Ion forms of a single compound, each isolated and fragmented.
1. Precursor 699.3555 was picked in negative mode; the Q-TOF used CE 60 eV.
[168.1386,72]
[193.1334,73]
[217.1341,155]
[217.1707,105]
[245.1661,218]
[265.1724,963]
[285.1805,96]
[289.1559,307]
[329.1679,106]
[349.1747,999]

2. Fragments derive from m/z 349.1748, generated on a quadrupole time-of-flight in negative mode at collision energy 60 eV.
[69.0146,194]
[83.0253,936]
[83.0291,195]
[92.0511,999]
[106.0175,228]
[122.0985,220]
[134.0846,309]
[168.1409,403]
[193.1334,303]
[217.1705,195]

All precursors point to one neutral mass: 350.1814 from 699.3555 as [2M-H]-; 350.1821 from 349.1748 as [M-H]-.
formula: C16H25F3N2O3
fragments: from the [M-H]- precursor, 193.1334 C11H17N2O-, 134.0846 C8H10N2-, 106.0175 C5H2N2O-, 92.0511 C6H6N-, 83.0253 C3H3N2O-
smiles: O=C(CN1CC(C(=O)O)C(C(F)(F)F)C1)NCCC1CCCCC1
